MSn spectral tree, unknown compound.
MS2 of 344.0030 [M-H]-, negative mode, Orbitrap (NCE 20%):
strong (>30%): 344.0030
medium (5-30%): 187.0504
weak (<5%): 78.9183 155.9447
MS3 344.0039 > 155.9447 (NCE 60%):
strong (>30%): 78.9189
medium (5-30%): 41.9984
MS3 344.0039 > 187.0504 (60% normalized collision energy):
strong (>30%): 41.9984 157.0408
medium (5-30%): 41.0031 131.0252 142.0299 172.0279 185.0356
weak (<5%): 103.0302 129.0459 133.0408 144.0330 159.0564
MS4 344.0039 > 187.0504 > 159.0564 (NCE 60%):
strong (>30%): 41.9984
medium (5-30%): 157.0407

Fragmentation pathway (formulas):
C15H11BrN3O2- -(C10H8N2O2)-> C5H3BrN-
C15H11BrN3O2- -(C5H4BrN)-> C10H7N2O2- -(CO)-> C9H7N2O-
What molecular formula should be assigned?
C15H12BrN3O2
Please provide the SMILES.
O=C1CCc2cc(NC(=O)c3cncc(Br)c3)ccc2N1
Compound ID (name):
5-BROMO-N-(2-OXO-1,2,3,4-TETRAHYDROQUINOLIN-6-YL)PYRIDINE-3-CARBOXAMIDE
